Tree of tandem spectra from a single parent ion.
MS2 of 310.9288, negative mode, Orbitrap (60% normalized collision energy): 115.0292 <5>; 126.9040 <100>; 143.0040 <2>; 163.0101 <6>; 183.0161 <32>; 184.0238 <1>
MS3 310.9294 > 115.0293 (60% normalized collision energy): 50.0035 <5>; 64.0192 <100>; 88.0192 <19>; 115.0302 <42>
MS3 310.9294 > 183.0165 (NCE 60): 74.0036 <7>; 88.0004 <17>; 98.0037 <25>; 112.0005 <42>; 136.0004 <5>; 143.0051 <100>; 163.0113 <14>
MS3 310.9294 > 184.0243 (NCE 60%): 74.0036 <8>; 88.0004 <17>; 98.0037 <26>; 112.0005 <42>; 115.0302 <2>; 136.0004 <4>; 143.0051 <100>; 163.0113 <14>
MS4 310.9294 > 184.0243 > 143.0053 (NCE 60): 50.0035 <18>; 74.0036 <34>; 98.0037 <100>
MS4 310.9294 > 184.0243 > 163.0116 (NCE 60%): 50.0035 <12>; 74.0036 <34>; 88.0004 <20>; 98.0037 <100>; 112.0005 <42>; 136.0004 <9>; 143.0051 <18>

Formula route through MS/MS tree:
C8H3F3IN2- -(CF3I)-> C7H3N2-
C8H3F3IN2- -(HI)-> C8H2F3N2-
C8H3F3IN2- -(I)-> C8H3F3N2- -(FH2)-> C8HF2N2-
Question: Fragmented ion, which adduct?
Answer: [M-H]-
Question: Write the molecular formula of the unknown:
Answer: C8H4F3IN2
Question: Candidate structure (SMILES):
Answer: FC(F)(F)c1ccc2c(I)[nH]nc2c1
